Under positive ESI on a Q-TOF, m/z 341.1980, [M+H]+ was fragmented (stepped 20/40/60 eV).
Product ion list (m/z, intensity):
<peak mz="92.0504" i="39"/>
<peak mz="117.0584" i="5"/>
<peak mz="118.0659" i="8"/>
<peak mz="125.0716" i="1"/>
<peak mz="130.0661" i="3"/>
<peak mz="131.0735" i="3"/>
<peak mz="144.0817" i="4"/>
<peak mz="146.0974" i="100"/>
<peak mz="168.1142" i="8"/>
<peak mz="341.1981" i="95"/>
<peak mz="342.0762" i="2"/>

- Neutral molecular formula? C19H24N4O2
- SMILES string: O=C(N1CCOC(Cn2cccn2)C1)C1(c2cccnc2)CCCC1
- Best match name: 2-[(1H-pyrazol-1-yl)methyl]-4-[1-(pyridin-3-yl)cyclopentanecarbonyl]morpholine
